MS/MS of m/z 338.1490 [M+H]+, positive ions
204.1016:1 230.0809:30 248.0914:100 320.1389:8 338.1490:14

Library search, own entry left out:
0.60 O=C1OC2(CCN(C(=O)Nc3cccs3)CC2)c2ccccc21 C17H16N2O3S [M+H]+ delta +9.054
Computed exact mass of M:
337.1426
Formula:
C19H19N3O3
Note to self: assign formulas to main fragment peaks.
320.1389 C19H18N3O2+, 230.0809 C13H12NO3+
Structural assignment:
CCn1cc(C(=O)NCc2ccccn2)c(=O)c2cc(OC)ccc21
Instrument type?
Orbitrap ID-X
Collision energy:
NCE 30
